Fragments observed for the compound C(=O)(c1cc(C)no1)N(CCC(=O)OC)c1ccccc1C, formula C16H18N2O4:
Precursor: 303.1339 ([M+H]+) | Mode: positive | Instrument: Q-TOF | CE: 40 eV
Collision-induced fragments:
82.029 , 56
87.044 , 4
91.054 , 5
110.024 , 100
120.081 , 7
134.060 , 5
217.098 , 24
229.098 , 5
Ion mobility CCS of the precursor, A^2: 165.8
